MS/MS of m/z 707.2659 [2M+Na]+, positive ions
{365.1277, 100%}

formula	C19H19FN2O3
instrument	Bruker timsTOF Pro 2
collision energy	20/40/60 eV combined
ccs	269.8
